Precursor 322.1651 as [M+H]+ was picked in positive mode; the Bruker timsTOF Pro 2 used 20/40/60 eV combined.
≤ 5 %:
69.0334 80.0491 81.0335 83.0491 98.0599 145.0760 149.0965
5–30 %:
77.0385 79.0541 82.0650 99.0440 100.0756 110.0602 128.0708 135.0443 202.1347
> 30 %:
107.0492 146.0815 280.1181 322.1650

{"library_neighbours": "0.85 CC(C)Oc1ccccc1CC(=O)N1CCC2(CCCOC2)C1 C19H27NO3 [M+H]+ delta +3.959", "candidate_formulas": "C17H23NO5 (+0.6 ppm), C11H24N5O4P (+3.8 ppm), C10H20FN7O4 (+5.4 ppm); 28 CHNOPSFCl formulas within 10 ppm", "formula": "C17H23NO5", "precursor_ion": "C17H24NO5+", "neutral_losses": "C3H6 (propene) to 280.1181", "diagnostic_ions": "77.0385 = phenyl", "rdbe": "7", "smiles": "CC(C)Oc1ccccc1CC(=O)N1CCC(O)(C(=O)O)CC1"}
